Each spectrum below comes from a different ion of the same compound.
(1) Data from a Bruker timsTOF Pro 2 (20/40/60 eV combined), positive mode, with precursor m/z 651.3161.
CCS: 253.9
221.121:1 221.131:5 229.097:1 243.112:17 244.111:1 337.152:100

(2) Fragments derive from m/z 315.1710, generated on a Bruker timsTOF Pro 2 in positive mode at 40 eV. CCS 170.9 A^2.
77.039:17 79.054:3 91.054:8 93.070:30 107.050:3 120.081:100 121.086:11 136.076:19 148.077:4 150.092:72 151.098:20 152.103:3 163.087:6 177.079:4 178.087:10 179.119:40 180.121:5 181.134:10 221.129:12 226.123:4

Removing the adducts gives 314.1634 from 651.3161 as [2M+Na]+; 314.1637 from 315.1710 as [M+H]+.
{"formula": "C18H22N2O3", "fragments": "from the [M+H]+ precursor, 179.119 C10H15N2O+; 150.092 C9H12NO+; 136.076 C8H10NO+; 120.081 C8H10N+; 93.070 C7H9+", "smiles": "COc1c(C)cnc(CN(C)C(=O)COc2ccccc2)c1C", "name": "N-[(4-methoxy-3,5-dimethylpyridin-2-yl)methyl]-N-methyl-2-phenoxyacetamide"}
